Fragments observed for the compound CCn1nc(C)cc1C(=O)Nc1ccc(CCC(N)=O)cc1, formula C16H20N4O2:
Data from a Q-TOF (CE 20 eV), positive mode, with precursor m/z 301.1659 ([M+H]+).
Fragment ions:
| m/z | rel. int. |
|---|---|
| 109.0400 | 2 |
| 111.0922 | 4 |
| 137.0716 | 10 |
| 214.0976 | 2 |
| 242.1295 | 100 |
| 256.1445 | 3 |
| 284.1400 | 42 |
| 301.1667 | 59 |
Ion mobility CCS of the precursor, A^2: 164.1
